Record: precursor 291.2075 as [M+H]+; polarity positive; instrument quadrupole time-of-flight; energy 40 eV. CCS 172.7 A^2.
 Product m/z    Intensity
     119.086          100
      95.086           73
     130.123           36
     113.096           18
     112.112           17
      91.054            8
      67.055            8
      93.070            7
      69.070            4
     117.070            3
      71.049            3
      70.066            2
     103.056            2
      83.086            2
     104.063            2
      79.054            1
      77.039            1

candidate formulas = C17H26N2O2 (+2.7 ppm), C15H31O3P (-3.0 ppm), C12H24F2N6 (-9.7 ppm); 9 CHNOPSFCl formulas within 10 ppm
formula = C17H26N2O2
fragments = 130.123 C7H16NO+; 119.086 C9H11+; 113.096 C7H13O+; 112.112 C7H14N+; 95.086 C7H11+
diagnostic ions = 91.054 = benzyl/tropylium
smiles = Cc1cc(C)cc(CNC(=O)NCC2CCCC(C)O2)c1
